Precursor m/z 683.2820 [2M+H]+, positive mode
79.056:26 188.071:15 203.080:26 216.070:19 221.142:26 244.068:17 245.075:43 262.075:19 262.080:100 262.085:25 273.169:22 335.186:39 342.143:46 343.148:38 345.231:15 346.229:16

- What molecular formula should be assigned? C18H19N3O4
- Report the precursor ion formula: C36H39N6O8+
- Note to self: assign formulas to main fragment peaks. 342.143 C18H20N3O4+; 79.056 C6H7+
- how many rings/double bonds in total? 11
- Identify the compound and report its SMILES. Cc1c(C(=O)OCC2CC=CC2)nnn1-c1ccc2c(c1)OCCO2
- Instrument: Bruker timsTOF Pro 2
- Collision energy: 40 eV
- Collision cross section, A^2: 265.3
